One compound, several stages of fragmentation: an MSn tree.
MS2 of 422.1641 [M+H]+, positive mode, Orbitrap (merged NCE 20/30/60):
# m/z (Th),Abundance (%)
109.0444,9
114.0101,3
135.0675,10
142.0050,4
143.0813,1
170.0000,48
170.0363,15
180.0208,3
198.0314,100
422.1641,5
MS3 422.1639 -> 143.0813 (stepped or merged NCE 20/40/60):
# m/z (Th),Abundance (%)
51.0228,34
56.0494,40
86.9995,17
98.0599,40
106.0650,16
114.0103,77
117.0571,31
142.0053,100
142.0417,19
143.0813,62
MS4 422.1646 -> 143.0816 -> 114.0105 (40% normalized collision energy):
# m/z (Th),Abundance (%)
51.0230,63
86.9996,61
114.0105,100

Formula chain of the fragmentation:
C21H26ClFN3O3+ -(C15H15ClFNO)-> C6H11N2O2+
- State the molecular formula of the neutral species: C21H25ClFN3O3
- Which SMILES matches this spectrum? CCOc1cc(N)c(Cl)cc1C(=O)NCC1CN(Cc2ccc(F)cc2)CCO1
- Which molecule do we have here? Mosapride
